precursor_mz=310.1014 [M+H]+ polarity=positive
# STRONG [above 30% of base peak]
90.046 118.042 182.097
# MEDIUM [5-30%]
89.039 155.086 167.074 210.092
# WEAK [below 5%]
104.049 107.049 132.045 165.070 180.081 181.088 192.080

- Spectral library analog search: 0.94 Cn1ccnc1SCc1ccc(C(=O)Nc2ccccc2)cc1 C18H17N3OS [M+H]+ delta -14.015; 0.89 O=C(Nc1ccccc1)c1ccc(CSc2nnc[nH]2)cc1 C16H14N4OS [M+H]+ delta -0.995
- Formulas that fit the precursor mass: C12H18F2NO4P (-0.1 ppm), C17H15N3OS (+1.7 ppm), C8H15F4N3O5 (-2.1 ppm), C6H18ClF2N7OS (-2.9 ppm); 48 CHNOPSFCl formulas within 10 ppm
- Provide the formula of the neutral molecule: C17H15N3OS
- Structure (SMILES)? O=C(Nc1ccccc1)c1ccc(CSc2ncc[nH]2)cc1
- Instrument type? Bruker timsTOF Pro 2
- Collision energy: 40 eV
- Collision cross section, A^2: 178.7
